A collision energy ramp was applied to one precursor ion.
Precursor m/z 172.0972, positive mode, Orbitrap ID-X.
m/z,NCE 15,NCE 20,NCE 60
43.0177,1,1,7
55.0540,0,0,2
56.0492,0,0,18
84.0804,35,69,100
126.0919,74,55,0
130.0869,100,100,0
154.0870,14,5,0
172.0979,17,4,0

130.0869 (C6H12NO2+) rules the low-energy spectrum, and 84.0804 (C5H10N+) rules the high-energy one.
1. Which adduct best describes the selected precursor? [M+H]+
2. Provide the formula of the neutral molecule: C8H13NO3
3. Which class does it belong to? Organic acids and derivatives / Carboxylic acids and derivatives
4. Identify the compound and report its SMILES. C1(C(=O)O)CCCCN1C(C)=O
